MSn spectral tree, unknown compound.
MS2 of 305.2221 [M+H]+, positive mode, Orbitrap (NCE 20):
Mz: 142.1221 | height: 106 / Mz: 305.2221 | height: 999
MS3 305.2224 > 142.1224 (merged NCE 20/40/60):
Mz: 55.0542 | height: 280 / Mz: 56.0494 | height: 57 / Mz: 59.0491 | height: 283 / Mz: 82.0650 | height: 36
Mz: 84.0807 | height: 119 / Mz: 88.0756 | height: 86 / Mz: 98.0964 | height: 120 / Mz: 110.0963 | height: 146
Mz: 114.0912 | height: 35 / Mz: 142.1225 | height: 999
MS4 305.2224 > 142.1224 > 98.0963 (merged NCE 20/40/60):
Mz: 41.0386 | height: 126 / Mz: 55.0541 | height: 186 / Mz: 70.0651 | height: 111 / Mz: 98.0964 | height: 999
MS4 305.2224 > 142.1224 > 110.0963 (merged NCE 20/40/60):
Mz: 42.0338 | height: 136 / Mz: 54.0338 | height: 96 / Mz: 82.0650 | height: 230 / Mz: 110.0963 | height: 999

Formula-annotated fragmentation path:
C18H29N2O2+ -(C10H13NO)-> C8H16NO+ -(C2H4O)-> C6H12N+
C18H29N2O2+ -(C10H13NO)-> C8H16NO+ -(CH4O)-> C7H12N+
1. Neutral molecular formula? C18H28N2O2
2. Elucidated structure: COCCN1CCC(NC(=O)CCCc2ccccc2)CC1
